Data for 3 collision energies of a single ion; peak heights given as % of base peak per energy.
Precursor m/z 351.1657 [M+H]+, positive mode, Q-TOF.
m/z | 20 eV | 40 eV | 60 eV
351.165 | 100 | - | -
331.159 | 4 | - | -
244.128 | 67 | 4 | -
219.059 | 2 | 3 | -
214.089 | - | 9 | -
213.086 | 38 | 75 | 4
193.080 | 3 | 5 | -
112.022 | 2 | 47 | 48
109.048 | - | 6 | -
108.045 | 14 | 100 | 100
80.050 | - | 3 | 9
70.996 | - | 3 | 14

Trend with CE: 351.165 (C17H24FN4OS+) dominant early, 108.045 (C6H6NO+) dominant late.
1. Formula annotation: C17H23FN4OS
2. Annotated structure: Cc1nc(CN2CC(F)CC2CN(C)C(=O)c2cc[nH]c2C)cs1
